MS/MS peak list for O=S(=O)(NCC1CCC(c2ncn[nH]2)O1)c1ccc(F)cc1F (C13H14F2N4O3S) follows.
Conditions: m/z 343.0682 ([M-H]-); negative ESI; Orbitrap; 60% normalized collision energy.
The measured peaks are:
108.0564 | 100; 113.0205 | 65; 171.9870 | 39;
191.9931 | 26; 158.9918 | 20; 94.0407 | 19;
77.9651 | 15; 95.0298 | 15; 93.0143 | 12;
135.0357 | 9; 118.9929 | 9; 111.0247 | 6;
64.9697 | 5; 124.0202 | 5; 126.0117 | 5
